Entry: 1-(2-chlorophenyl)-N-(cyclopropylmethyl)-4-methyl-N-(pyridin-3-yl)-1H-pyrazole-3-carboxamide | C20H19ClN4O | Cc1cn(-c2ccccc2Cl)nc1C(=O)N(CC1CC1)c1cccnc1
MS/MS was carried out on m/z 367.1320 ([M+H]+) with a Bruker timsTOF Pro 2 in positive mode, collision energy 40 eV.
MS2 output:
>30%: 219.0326 [C11H8ClN2O+]	193.0534 [C10H10ClN2+]	121.0399 [C6H5N2O+]	218.0481 [C11H9ClN3+]	313.0851 [C16H14ClN4O+]
5-30%: 96.0446 [C5H6NO+]	155.0609 [C10H7N2+]
<5%: 205.0532	175.0875	131.0729 [C9H9N+]	247.1009	158.0844 [C10H10N2+]	138.0107	176.0841
Collision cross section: 187.5
